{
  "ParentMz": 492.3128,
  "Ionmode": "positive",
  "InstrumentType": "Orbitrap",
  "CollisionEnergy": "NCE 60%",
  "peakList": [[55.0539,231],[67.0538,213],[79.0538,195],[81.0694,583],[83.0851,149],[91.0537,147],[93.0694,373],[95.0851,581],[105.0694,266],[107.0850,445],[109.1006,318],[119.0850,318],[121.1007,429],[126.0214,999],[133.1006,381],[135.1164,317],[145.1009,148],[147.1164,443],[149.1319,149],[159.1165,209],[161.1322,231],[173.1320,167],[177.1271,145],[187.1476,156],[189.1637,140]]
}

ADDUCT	[M+H-2H2O]+
FORMULA	C28H49NO6S
FRAGMENTS	147.1164 C11H15+; 126.0214 C2H8NO3S+; 107.0850 C8H11+; 95.0851 C7H11+; 81.0694 C6H9+
SMILES	CCC1C(O)C2C3CCC(C(C)CCC(=O)NCCS(=O)(=O)O)C3(C)CCC2C2(C)CCC(O)CC12
NAME	Tauro-Obeticholic acid
